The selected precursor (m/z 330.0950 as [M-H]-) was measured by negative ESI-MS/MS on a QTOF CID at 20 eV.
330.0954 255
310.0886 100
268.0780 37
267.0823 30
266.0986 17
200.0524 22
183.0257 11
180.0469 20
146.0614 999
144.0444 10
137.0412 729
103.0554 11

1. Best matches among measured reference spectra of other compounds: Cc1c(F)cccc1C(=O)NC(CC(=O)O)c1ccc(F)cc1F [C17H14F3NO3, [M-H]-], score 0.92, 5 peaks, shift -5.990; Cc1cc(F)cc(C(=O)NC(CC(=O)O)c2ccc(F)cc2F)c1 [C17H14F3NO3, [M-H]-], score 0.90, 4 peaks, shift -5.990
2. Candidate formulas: C18H15F2NO3 (+0.8 ppm), C13H19ClFN5S (-3.3 ppm), C13H24ClF2NS2 (+4.8 ppm), C11H18N5O5P (-6.9 ppm); 64 CHNOPSFCl formulas within 10 ppm
3. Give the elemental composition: C18H15F2NO3
4. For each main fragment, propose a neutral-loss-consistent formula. 310.0886 C18H13FNO3-; 146.0614 C9H8NO-; 137.0412 C8H6FO-
5. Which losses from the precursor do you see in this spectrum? FH (hydrogen fluoride) to 310.0886
6. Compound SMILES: O=C(O)CC(NC(=O)C1Cc2ccccc21)c1ccc(F)cc1F
